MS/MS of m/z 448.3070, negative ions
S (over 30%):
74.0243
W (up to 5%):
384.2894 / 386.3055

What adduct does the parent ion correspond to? [M-H]-. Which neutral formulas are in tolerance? C26H43NO5 (+0.3 ppm), C24H45F2NO2S (+0.8 ppm), C20H44N5O4P (+2.6 ppm); 14 CHNOPSFCl formulas within 5 ppm. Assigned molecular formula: C26H43NO5. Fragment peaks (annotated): 386.3055 C25H40NO2-; 74.0243 C2H4NO2-. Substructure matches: carboxylic acid, amide, alcohol, steroid-type tetracycle. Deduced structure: CC(CCC(=O)NCC(=O)O)C1CCC2C3C(O)CC4CC(O)CCC4(C)C3CCC12C. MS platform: Orbitrap ID-X. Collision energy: 60% (normalized).
